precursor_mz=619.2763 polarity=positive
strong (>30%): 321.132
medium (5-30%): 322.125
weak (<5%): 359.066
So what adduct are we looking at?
[2M+Na]+
What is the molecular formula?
C16H18N4O2
MS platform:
Bruker timsTOF Pro 2
Energy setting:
20 eV
CCS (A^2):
250.7
